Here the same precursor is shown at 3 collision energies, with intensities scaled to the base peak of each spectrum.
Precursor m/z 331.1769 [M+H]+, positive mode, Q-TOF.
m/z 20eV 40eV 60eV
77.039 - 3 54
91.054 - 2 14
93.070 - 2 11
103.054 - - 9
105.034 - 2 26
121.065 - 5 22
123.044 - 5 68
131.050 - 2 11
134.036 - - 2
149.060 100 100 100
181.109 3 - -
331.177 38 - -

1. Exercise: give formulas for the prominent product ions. 149.060 C9H9O2+, 131.050 C9H7O+, 123.044 C7H7O2+, 121.065 C8H9O+, 105.034 C7H5O+, 93.070 C7H9+, 91.054 C7H7+, 77.039 C6H5+
2. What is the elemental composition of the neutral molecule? C17H22N4O3
3. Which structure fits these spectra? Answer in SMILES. COC1CN(Cc2ccc3c(c2)OCCO3)CC1c1cn(C)nn1
